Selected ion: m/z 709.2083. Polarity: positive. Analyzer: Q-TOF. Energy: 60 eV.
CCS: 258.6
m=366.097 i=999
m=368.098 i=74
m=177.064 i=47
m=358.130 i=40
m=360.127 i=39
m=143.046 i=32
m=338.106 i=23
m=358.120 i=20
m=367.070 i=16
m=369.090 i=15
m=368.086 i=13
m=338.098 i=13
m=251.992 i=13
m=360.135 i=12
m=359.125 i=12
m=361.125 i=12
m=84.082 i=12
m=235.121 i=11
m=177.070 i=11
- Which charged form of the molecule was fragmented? [2M+Na]+
- Give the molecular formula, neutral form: C15H21NO6S
- Molecular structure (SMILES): COCc1ccc(OC)c(S(=O)(=O)N2CCCCC2C(=O)O)c1
- Record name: 1-[2-methoxy-5-(methoxymethyl)benzenesulfonyl]piperidine-2-carboxylic acid
